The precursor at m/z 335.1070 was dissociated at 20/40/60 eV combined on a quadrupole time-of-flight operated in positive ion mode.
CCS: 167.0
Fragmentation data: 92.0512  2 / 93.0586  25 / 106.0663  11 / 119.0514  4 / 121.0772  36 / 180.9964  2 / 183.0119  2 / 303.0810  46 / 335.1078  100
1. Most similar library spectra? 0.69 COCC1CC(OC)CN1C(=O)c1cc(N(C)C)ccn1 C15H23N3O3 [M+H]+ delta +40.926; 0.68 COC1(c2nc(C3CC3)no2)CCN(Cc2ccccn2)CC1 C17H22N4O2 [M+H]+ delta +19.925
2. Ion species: [M+H]+
3. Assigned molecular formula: C16H18N2O4S
4. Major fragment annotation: 303.0810 C15H15N2O3S+; 121.0772 C7H9N2+; 106.0663 C7H8N+; 93.0586 C6H7N+
5. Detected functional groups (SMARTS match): ester; methoxy; sulfonamide; benzene ring; pyridine
6. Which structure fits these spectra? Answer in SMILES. COC(=O)c1cccc(S(=O)(=O)NCc2ccc(C)nc2)c1C
7. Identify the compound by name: methyl 2-methyl-3-{[(6-methylpyridin-3-yl)methyl]sulfamoyl}benzoate
